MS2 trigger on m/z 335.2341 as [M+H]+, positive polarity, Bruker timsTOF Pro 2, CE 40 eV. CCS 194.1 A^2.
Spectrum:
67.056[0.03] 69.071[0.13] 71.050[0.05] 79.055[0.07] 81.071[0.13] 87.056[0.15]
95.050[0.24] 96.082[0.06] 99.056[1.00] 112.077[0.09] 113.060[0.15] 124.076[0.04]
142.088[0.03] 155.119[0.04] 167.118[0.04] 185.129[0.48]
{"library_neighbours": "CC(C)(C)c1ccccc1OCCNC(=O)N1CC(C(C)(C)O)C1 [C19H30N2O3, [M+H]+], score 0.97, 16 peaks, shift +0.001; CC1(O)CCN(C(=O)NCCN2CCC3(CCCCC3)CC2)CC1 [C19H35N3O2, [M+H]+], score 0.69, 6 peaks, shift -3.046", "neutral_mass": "334.2256", "formula": "C19H30N2O3", "smiles": "CC(C)(C)c1cccc(OCCNC(=O)N2CC(C(C)(C)O)C2)c1"}
